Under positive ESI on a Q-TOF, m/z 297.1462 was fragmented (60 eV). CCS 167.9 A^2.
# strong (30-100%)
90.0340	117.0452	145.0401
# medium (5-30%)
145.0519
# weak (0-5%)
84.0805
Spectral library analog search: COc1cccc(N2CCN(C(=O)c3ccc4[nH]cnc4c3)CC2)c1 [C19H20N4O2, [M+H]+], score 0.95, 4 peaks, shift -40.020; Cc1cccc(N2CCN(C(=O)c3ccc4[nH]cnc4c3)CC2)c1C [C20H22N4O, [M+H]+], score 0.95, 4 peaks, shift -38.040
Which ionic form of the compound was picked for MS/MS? [M+H]+
Elemental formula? C15H16N6O
Neutral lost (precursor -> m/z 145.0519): C8H12N2O
What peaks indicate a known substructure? 84.0805 = tetrahydropyridinium (piperidine type)
RDBE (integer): 11
Structure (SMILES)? O=C(c1cccc2[nH]cnc12)N1CCCCC1c1nc[nH]n1
